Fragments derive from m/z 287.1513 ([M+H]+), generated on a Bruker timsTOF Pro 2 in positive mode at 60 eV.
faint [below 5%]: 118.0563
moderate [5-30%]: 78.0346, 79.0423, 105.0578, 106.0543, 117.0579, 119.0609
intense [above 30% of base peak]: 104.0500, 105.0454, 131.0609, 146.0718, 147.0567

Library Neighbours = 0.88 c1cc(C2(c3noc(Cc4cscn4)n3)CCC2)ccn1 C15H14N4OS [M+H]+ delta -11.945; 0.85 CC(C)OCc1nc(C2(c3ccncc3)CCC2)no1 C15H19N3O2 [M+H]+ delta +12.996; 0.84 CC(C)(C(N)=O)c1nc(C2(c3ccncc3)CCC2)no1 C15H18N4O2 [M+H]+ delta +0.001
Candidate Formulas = C15H18N4O2 (+3.7 ppm), C9H20F2N4O4 (-4.3 ppm), C15H26OS2 (+5.3 ppm), C12H22N4O2S (-8.1 ppm), C10H18F4N4O (+8.2 ppm); 23 CHNOPSFCl formulas within 10 ppm
Formula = C15H18N4O2
Groups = amide; pyridine
Smiles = CCNC(=O)Cc1nc(C2(c3ccncc3)CCC2)no1
